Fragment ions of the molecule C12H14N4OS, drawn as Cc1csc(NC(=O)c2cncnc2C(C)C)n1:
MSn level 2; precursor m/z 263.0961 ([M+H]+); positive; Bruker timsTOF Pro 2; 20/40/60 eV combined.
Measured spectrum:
77.0394 6
94.0657 10
104.0499 6
115.0327 100
121.0766 10
131.0608 13
149.0712 61
263.0962 25
Ion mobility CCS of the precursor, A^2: 163.7
